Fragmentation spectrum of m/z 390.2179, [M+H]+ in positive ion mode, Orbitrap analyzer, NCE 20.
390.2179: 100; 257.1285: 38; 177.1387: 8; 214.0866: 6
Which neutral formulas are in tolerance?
C15H29FN7O2P (+0.5 ppm), C24H27N3O2 (+0.8 ppm), C11H26F3N9O3 (-1.1 ppm), C14H25F2N9O2 (+1.8 ppm); 31 CHNOPSFCl formulas within 5 ppm
Which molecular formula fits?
C24H27N3O2
Known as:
3-(2-HYDROXY-7-METHYLQUINOLIN-3-YL)-N-[2-(1,2,3,4-TETRAHYDROISOQUINOLIN-2-YL)ETHYL]PROPANAMIDE
What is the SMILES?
Cc1ccc2cc(CCC(=O)NCCN3CCc4ccccc4C3)c(=O)[nH]c2c1
